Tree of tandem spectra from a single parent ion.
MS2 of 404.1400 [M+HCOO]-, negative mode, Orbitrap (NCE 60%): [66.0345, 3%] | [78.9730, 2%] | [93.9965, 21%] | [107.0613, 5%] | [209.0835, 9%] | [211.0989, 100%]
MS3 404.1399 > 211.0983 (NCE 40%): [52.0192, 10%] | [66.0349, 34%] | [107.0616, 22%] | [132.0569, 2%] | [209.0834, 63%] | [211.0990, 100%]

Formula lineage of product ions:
C18H22N5O4S- -(C6H11NO4S)-> C12H11N4-
1. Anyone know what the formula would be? C17H21N5O2S
2. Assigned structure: C1(Nc2nc(-c3cccnc3)nc3c2CCC3)CC(NS(C)(=O)=O)C1
